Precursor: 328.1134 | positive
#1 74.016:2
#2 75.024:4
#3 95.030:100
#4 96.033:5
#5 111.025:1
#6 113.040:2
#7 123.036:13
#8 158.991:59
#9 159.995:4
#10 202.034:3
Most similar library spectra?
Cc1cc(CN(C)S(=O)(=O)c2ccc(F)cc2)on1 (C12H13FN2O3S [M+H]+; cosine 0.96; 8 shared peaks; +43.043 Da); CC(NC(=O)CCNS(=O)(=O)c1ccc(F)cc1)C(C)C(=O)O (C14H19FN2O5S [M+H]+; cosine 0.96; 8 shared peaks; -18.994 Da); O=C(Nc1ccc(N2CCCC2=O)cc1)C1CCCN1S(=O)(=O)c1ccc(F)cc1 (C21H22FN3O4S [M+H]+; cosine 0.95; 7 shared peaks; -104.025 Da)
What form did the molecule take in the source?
[M+H]+
Give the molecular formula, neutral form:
C14H18FN3O3S
Functional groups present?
sulfonamide; benzene ring; aryl fluoride
SMILES:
CC(C)(C)c1nc(CN(C)S(=O)(=O)c2ccc(F)cc2)no1
Instrument:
Bruker timsTOF Pro 2
CE:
40 eV
CCS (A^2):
172.0
